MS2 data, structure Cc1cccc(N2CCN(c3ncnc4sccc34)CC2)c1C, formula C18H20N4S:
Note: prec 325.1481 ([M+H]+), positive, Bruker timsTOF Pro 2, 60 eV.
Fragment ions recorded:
tall (> 30 %) at m/z 137.017, 151.033.
medium (5–30 %) at m/z 110.006, 117.058, 125.017, 130.065, 131.073, 132.081, 134.007, 135.003, 144.081, 178.044.
